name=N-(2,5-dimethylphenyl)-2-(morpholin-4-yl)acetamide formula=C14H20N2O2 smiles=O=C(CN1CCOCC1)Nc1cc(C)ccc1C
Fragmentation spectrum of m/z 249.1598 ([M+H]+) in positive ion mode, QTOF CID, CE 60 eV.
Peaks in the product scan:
LARGE, 30-100%: 100.0765 [C5H10NO+]
MEDIUM, 5-30%: 72.0815 [C4H10N+]; 70.0654 [C4H8N+]
